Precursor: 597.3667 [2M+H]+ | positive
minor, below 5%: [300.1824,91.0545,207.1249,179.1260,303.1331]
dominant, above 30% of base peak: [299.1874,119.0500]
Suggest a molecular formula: C17H22N4O. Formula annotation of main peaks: 299.1874 C17H23N4O+; 119.0500 C8H7O+. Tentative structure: CCn1cnnc1C1CCN(C(=O)c2ccccc2C)CC1. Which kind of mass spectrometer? Bruker timsTOF Pro 2. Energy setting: 20/40/60 eV combined. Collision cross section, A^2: 244.7.
